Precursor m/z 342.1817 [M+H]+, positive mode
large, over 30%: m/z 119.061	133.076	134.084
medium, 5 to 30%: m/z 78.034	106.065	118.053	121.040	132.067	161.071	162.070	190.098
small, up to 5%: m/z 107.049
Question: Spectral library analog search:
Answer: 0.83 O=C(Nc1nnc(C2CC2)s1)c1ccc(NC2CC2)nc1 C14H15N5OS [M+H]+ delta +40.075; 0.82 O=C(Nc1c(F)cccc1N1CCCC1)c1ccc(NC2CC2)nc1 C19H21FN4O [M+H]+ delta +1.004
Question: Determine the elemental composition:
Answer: C19H23N3O3
Question: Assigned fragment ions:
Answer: 190.098 C10H12N3O+; 161.071 C9H9N2O+; 134.084 C8H10N2+; 133.076 C8H9N2+; 121.040 C6H5N2O+; 119.061 C7H7N2+; 118.053 C7H6N2+; 78.034 C5H4N+
Question: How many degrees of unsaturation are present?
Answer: 10
Question: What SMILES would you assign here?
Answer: COc1cccc(CCNC(=O)c2ccc(NC3CC3)nc2)c1OC
Question: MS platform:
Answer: Bruker timsTOF Pro 2
Question: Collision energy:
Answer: 60 eV
Question: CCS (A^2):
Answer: 185.1
